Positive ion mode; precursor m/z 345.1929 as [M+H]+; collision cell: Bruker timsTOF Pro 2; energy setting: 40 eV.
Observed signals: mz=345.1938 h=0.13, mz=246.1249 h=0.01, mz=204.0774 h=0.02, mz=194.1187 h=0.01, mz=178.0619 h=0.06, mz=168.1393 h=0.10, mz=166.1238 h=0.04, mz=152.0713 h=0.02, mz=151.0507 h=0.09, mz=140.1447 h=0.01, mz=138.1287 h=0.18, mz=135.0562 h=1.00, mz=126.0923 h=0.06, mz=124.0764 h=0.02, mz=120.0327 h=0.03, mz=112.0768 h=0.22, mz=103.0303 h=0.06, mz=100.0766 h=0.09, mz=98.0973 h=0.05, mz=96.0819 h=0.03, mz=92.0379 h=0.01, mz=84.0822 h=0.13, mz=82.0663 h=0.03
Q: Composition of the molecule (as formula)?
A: C18H24N4O3
Q: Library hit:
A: 1-{1-[3-(2-methoxypyridin-4-yl)-1,2,4-oxadiazol-5-yl]-3-methylbutyl}piperidin-2-one
Q: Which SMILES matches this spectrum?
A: C1CCN(C(CC(C)C)c2nc(-c3ccnc(OC)c3)no2)C(=O)C1
